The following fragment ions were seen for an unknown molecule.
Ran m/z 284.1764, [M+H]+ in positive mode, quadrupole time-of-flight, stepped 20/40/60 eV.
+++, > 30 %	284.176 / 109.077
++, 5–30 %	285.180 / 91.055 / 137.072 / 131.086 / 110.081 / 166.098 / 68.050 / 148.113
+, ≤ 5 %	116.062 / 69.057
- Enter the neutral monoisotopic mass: 283.1685
- Formula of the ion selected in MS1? C17H22N3O+
- Fragment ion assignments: 137.072 C7H9N2O+; 109.077 C6H9N2+; 91.055 C7H7+
- Annotate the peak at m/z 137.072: C7H9N2O+
- Which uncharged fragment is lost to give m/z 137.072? C10H13N
- Diagnostic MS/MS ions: 91.055 = benzyl/tropylium
- Assigned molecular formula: C17H21N3O
- Double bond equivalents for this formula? 9
- Groups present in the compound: amide, benzene ring, pyrazole
- What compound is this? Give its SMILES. c1(CC2CCN2C(=O)Cc2c(C)n[nH]c2C)ccccc1
